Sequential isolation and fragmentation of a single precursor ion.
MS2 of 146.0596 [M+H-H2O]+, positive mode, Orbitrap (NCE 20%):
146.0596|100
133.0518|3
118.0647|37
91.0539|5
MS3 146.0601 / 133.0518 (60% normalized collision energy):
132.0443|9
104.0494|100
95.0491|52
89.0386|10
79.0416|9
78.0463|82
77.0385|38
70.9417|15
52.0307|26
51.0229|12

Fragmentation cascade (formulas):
C9H8NO+, minus CH gives C8H7NO+
Elemental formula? C9H9NO2
Write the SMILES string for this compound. O=C(O)c1cccc2c1NCC2
